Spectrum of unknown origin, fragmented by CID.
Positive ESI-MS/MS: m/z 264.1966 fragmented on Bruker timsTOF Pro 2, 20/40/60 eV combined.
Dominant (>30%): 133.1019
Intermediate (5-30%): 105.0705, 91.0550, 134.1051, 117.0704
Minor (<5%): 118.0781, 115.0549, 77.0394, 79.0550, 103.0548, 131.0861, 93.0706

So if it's [M+H]+, the molecule itself is 264.1966 - 1.0073 = 263.1893 Da.
A 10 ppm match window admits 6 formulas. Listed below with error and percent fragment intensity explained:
C9H25N7S +0.4 ppm, 0%
C16H25NO2 +3.0 ppm, 93%
C9H22FN7O +8.9 ppm, 73%
On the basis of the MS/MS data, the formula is C16H25NO2 (+3.0 ppm; 5 rings and double bonds).
MS2 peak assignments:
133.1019 C10H13+, loss of C6H13NO2
118.0781 C9H10+, loss of C7H16NO2
117.0704 C9H9+, loss of C7H17NO2
115.0549 C9H7+, loss of C7H19NO2
105.0705 C8H9+, loss of C8H17NO2
91.0550 C7H7+, loss of C9H19NO2; benzyl/tropylium
Which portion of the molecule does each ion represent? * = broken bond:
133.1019 *Cc1cc(C)c(C)cc1C
118.0781 *c1cc(C)c(C)cc1C
117.0704 *c1cc(C)c(C)cc1C
Correct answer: Cc1cc(C)c(CNCC2(O)CCOCC2)cc1C with formula C16H25NO2
